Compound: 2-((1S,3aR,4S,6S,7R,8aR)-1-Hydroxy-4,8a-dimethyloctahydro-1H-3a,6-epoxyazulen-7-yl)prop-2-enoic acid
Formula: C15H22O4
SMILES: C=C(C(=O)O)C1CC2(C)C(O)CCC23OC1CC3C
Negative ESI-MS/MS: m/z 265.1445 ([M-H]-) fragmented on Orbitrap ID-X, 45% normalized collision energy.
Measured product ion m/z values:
41.0029 : 49 <C2HO->
43.0186 : 100 <C2H3O->
69.0342 : 13 <C4H5O->
71.0498 : 21 <C4H7O->
83.0499 : 16 <C5H7O->
84.0213 : 8 <C4H4O2->
95.0499 : 16 <C6H7O->
109.0658 : 8 <C7H9O->
137.0968 : 10 <C9H13O->
147.1177 : 44 <C11H15->
151.1126 : 34 <C10H15O->
165.1281 : 11 <C11H17O->
185.1331 : 27 <C14H17->
203.1434 : 63 <C14H19O->
221.1539 : 21 <C14H21O2->
265.1435 : 53 <C15H21O4->
